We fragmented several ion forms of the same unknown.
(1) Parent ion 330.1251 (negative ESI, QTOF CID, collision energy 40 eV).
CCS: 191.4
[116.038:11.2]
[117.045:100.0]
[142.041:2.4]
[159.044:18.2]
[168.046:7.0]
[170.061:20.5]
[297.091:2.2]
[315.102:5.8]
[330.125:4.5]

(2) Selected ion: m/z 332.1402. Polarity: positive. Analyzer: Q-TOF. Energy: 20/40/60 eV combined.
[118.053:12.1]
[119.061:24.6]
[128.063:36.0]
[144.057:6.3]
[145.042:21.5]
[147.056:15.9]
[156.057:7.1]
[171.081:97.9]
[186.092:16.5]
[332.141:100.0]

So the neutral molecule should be 331.1324 from 330.1251 as [M-H]-; 331.1329 from 332.1402 as [M+H]+.
{"formula": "C20H17N3O2", "fragments": "from the [M+H]+ precursor, 186.092 C12H12NO+; 171.081 C12H11O+; 145.042 C8H5N2O+; 128.063 C10H8+; 119.061 C7H7N2+", "smiles": "COc1ccc2cc(CNC(=O)c3c[nH]c4ncccc34)ccc2c1", "name": "N-[(6-methoxynaphthalen-2-yl)methyl]-1H-pyrrolo[2,3-b]pyridine-3-carboxamide"}
